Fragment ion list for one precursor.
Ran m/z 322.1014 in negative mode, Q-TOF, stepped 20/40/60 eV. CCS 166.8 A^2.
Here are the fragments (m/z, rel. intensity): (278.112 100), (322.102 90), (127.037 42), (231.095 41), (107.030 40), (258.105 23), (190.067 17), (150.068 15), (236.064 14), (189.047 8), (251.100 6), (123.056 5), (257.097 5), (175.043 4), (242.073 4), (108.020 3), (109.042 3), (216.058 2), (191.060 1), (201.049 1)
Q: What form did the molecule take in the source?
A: [M-H]-
Q: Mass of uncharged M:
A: 323.1081
Q: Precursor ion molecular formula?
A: C15H14F2N3O3-
Q: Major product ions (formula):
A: 278.112 C14H14F2N3O-, 258.105 C14H13FN3O-, 236.064 C11H8F2N3O-, 127.037 C7H5F2-, 107.030 C7H4F-
Q: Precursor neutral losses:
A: CO2 (carbon dioxide) to 278.112
Q: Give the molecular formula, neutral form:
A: C15H15F2N3O3
Q: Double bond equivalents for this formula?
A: 9
Q: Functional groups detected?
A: carboxylic acid; amide; benzene ring; pyrazole; aryl fluoride
Q: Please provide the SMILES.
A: Cc1cc(F)c(C(=O)Nc2cnn(C(C)(C)C(=O)O)c2)cc1F
